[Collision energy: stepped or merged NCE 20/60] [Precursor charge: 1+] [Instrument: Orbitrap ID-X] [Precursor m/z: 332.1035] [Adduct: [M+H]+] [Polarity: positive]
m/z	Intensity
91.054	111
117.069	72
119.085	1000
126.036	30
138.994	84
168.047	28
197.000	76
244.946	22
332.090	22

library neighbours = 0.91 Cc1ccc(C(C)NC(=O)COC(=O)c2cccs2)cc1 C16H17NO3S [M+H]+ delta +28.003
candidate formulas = C12H19ClN5O2P (-0.8 ppm), C18H18ClNO3 (-3.9 ppm), C9H20ClFN5O3P (-4.3 ppm); 36 CHNOPSFCl formulas within 5 ppm
formula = C18H18ClNO3
fragments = 197.000 C9H6ClO3+, 138.994 C7H4ClO+, 119.085 C9H11+, 117.069 C9H9+, 91.054 C7H7+
diagnostic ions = 91.054 = benzyl/tropylium
smiles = Cc1ccc(C(C)NC(=O)COC(=O)c2cccc(Cl)c2)cc1
